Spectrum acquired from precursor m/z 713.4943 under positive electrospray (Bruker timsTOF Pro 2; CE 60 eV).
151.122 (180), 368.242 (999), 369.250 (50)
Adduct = [2M+Na]+
Neutral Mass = 345.2529
Formula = C19H31N5O
Precursor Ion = C38H62N10NaO2+
Smiles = CN(C)CC1CCN(C(=O)NC2CCN(Cc3ccncc3)CC2)C1
